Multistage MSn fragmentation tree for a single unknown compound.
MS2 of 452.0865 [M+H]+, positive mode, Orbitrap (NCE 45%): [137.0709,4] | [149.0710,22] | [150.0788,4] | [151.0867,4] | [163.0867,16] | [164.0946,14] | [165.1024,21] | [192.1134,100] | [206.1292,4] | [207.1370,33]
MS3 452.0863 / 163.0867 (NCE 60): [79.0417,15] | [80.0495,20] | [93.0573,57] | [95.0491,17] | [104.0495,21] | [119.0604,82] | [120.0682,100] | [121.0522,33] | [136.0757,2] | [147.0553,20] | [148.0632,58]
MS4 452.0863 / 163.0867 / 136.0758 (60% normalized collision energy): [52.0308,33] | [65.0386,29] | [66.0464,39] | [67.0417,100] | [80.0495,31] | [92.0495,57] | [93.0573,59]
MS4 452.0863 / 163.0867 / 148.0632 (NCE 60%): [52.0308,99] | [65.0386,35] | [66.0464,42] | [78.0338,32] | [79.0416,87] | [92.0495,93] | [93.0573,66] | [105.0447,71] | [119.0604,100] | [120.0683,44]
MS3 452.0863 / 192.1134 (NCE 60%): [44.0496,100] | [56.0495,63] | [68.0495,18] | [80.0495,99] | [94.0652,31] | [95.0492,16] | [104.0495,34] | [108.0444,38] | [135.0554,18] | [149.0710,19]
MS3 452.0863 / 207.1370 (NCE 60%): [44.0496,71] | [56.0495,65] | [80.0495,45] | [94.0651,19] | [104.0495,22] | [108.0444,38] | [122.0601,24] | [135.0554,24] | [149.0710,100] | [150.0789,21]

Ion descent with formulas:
C20H23ClN3O3S2+, minus C11H12ClNO2S2 gives C9H11N2O+, minus CHN gives C8H10NO+
C20H23ClN3O3S2+, minus C11H12ClNO2S2 gives C9H11N2O+, minus CH3 gives C8H8N2O+
C20H23ClN3O3S2+, minus C10H9ClO2S2 gives C10H14N3O+
Q: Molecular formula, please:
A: C20H22ClN3O3S2
Q: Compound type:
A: Diazinanes / Piperazines
Q: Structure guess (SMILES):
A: COc1ccc(NS(=O)(=O)c2sc3ccc(Cl)cc3c2C)cc1N1CCNCC1
